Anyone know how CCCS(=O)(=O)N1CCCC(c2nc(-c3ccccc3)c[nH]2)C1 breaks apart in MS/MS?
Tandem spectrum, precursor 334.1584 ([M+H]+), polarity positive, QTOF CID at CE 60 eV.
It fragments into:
m/z 171.092 rel 100 ann C11H11N2+; m/z 118.066 rel 50 ann C8H8N+; m/z 145.077 rel 29 ann C9H9N2+; m/z 197.108 rel 26 ann C13H13N2+; m/z 158.085 rel 24 ann C10H10N2+; m/z 91.055 rel 17; m/z 170.085 rel 16 ann C11H10N2+; m/z 157.077 rel 14 ann C10H9N2+; m/z 183.092 rel 13 ann C12H11N2+; m/z 184.099 rel 8 ann C12H12N2+; m/z 195.092 rel 6 ann C13H11N2+; m/z 117.058 rel 6 ann C8H7N+; m/z 185.107 rel 6 ann C12H13N2+; m/z 199.121 rel 6 ann C13H15N2+; m/z 169.077 rel 6 ann C11H9N2+; m/z 226.135 rel 6 ann C14H16N3+
CCS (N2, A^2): 179.0
